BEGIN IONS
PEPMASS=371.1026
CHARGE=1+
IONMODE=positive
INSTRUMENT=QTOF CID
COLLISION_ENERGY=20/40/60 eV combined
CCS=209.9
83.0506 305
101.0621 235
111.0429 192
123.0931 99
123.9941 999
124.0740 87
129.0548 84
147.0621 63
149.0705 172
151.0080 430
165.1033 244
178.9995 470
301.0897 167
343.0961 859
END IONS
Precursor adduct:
[M+H]+
What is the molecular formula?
C17H15ClN6O2
Resolved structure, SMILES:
CC(=O)Nc1cc(NC(=O)c2ccc(-n3cnnn3)cc2Cl)ccc1C
